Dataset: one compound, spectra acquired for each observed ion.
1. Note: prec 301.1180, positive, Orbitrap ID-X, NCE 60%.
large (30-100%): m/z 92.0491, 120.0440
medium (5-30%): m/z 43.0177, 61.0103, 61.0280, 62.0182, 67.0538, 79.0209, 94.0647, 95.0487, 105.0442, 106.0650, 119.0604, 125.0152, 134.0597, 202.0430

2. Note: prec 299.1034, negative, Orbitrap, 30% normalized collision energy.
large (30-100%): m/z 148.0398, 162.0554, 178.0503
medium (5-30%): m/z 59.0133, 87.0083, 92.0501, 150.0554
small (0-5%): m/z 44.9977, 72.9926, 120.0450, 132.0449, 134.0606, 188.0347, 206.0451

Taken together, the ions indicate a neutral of 300.1107 from 301.1180 as [M+H]+; 300.1107 from 299.1034 as [M-H]-.
FORMULA: C16H16N2O4
FRAGMENTS: from the [M-H]- precursor, 178.0503 C9H8NO3-; 162.0554 C9H8NO2-; 148.0398 C8H6NO2-; 92.0501 C6H6N-; 59.0133 C2H3O2-
CLASS: Benzenoids > Benzene and substituted derivatives
SMILES: O=C(Nc1ccccc1)C(O)C(O)C(=O)Nc1ccccc1
NAME: 2,3-dihydroxy-N,N'-diphenylbutanediamide
